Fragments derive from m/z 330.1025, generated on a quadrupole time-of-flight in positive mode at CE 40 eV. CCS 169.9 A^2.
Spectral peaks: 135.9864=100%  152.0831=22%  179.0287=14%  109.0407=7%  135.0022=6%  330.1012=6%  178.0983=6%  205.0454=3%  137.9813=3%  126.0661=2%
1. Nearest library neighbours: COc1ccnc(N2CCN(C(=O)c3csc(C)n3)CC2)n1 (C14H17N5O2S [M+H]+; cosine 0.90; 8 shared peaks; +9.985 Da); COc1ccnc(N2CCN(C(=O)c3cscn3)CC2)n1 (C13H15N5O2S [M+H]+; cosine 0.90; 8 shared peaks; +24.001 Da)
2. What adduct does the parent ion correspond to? [M+H]+
3. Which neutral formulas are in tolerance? C15H15N5O2S (+1.8 ppm), C7H16F5N5O2S (+2.2 ppm), C10H10F3N9O (-2.5 ppm), C13H17FN3O4P (+3.5 ppm), C16H16N3O3P (+7.0 ppm); 64 CHNOPSFCl formulas within 10 ppm
4. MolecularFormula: C15H15N5O2S
5. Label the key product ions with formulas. 179.0287 C8H7N2OS+; 178.0983 C9H12N3O+; 152.0831 C7H10N3O+; 135.9864 C6H2NOS+; 135.0022 C6H3N2S+; 109.0407 C5H5N2O+
6. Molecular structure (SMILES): COc1ccnc(N2CCN(C(=O)c3sccc3C#N)CC2)n1
7. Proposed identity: 2-[4-(4-methoxypyrimidin-2-yl)piperazine-1-carbonyl]thiophene-3-carbonitrile
